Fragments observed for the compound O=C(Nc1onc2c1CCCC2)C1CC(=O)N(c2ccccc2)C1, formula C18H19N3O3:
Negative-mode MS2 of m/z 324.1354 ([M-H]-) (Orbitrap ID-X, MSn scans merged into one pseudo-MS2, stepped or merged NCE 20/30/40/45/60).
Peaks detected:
strong (30-100%) | 41.9983 [CNO-], 137.0719 [C7H9N2O-], 219.0773 [C11H11N2O3-], 324.1347 [C18H18N3O3-]
medium (5-30%) | 66.0347 [C4H4N-], 92.0504 [C6H6N-], 96.0091 [C4H2NO2-], 97.0170 [C4H3NO2-], 146.0610 [C9H8NO-], 148.0769 [C9H10NO-], 174.0557 [C10H8NO2-], 186.0558 [C11H8NO2-]
weak (0-5%) | 109.0658, 116.0505 [C8H6N-], 122.0612 [C7H8NO-], 138.0558
